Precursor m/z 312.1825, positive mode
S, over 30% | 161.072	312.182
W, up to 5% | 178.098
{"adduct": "[M+H]+", "formula": "C17H21N5O", "precursor_ion": "C17H22N5O+", "groups": "amide, pyridine, piperidine, pyrazole", "smiles": "O=C(c1ccc(NC2CC2)nc1)N1CCCC(c2ccn[nH]2)C1", "instrument": "Bruker timsTOF Pro 2", "collision_energy": "20 eV", "ccs": "175.7"}
